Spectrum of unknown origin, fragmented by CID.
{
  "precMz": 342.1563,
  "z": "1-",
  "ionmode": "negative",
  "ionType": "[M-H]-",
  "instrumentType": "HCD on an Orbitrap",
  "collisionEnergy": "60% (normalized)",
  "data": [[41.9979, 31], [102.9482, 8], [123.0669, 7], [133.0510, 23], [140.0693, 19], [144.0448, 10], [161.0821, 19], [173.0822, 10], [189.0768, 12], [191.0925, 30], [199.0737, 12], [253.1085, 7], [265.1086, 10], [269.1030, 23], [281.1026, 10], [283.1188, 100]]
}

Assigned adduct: [M-H]-. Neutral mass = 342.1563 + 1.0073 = 343.1636 Da.
5 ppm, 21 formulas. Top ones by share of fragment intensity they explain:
C12H22ClN9O 0.0 ppm, 98%
C11H22N9O2P +0.5 ppm, 98%
C17H21N5O3 -2.5 ppm, 98%
Equal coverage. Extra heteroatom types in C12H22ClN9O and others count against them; C17H21N5O3 stands (-2.5 ppm, RDBE 10).
Formulas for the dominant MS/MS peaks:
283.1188 C15H15N4O2-, loss of C2H5NO
269.1030 C14H13N4O2-, loss of C3H7NO
191.0925 C9H11N4O-, loss of C8H9NO2
161.0821 C8H9N4-, loss of C9H11NO3
140.0693 C5H8N4O-, loss of C12H12NO2
133.0510 C6H5N4-, loss of C11H15NO3
41.9979 CNO-, loss of C16H20N4O2; cyanate
All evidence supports C17H21N5O3 with the connectivity c1cc(C2C(C(N)=O)=C(C)Nc3nc(CCCO)nn32)ccc1OC.
